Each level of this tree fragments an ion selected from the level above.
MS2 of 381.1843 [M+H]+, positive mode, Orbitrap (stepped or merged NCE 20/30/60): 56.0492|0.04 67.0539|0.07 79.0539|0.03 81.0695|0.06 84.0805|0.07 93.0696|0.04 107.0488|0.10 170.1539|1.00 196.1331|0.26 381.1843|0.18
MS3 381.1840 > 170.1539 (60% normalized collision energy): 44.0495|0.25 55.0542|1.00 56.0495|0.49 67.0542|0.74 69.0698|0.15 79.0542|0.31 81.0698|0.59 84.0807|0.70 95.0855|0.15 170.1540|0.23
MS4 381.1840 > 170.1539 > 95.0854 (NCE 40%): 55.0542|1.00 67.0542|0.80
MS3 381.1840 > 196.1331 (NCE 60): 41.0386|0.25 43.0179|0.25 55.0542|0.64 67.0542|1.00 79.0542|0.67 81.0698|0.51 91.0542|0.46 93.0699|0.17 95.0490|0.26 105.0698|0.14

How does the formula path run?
C19H29N2O4S+ -(C9H9NO3S)-> C10H20NO+ -(C3H9NO)-> C7H11+
C19H29N2O4S+ -(C8H11NO2S)-> C11H18NO2+
formula: C19H28N2O4S
smiles: CS(=O)(=O)c1ccc(CNC(=O)N2CCC(C3CCOCC3)CC2)cc1
